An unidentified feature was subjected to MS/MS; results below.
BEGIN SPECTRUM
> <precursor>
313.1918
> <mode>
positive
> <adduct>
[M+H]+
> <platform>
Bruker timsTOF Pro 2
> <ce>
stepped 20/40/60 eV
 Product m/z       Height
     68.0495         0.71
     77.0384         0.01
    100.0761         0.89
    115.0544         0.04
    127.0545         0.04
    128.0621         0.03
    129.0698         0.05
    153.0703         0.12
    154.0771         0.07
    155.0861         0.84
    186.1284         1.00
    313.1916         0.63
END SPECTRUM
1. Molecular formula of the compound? C19H24N2O2
2. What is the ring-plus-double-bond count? 9
3. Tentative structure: c1ccc2ccccc2c1CCN(C)C(=O)C1CC(OC)CN1
